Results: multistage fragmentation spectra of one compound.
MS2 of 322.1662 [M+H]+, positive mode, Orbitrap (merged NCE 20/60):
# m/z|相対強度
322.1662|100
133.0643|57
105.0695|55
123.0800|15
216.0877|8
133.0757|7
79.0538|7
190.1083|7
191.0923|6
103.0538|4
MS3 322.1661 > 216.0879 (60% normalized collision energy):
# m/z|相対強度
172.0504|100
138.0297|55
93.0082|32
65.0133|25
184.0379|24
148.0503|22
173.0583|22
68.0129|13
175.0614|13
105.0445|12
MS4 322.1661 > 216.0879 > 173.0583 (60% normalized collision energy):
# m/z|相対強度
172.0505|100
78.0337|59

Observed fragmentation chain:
C18H20N5O+ -(C8H10)-> C10H10N5O+ -(CH3N2)-> C9H7N3O+
{"formula": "C18H19N5O", "smiles": "Cc1ccc(C)c(C(=O)Nc2cnc(-n3nc(C)cc3C)nc2)c1"}
